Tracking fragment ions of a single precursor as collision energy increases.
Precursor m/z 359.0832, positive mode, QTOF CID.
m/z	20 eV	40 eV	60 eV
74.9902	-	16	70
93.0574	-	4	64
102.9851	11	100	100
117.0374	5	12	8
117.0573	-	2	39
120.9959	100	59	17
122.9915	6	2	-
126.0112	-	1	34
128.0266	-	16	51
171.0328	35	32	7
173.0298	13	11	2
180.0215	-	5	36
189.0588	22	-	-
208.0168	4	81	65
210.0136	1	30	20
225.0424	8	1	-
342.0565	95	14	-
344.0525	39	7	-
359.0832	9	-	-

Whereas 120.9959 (C3H5O3S+) is the most intense fragment under gentle conditions, 102.9851 (C3H3O2S+) prevails under harsh ones.
{"adduct": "[M+H]+", "formula": "C15H19ClN2O4S", "smiles": "NC(=O)c1cc(NC(=O)CCS(=O)(=O)C2CCCC2)ccc1Cl"}
